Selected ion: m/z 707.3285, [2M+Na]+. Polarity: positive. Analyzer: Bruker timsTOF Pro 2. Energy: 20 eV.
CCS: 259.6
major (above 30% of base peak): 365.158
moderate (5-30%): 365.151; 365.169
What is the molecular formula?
C18H22N4O3
